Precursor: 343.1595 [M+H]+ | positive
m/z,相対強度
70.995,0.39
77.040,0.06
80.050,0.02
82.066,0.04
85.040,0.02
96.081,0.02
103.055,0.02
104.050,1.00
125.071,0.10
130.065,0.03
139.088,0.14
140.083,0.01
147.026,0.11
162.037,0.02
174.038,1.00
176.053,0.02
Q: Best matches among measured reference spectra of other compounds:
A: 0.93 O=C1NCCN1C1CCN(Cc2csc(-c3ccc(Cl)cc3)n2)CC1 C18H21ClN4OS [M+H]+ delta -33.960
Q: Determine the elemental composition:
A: C18H22N4OS
Q: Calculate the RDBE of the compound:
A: 10
Q: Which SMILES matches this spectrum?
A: O=C1NCCN1C1CCN(Cc2csc(-c3ccccc3)n2)CC1
Q: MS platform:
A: Bruker timsTOF Pro 2
Q: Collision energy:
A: 60 eV
Q: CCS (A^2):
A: 181.1
